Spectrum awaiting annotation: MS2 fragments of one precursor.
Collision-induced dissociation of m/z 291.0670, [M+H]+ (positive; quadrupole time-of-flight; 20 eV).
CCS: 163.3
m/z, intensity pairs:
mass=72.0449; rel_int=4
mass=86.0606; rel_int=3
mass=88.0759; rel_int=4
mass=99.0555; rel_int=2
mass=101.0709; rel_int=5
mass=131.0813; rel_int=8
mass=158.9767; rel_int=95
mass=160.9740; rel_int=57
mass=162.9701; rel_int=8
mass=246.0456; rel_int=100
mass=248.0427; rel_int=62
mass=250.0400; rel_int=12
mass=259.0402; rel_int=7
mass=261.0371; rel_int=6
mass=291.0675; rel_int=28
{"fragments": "259.0402 C11H13Cl2N2O+; 246.0456 C11H14Cl2NO+; 158.9767 C7H5Cl2+; 131.0813 C5H11N2O2+; 101.0709 C4H9N2O+; 88.0759 C4H10NO+; 72.0449 C3H6NO+", "formula": "C12H16Cl2N2O2", "name": "2-{[(3,4-dichlorophenyl)methyl](2-methoxyethyl)amino}acetamide", "smiles": "COCCN(CC(N)=O)Cc1ccc(Cl)c(Cl)c1"}
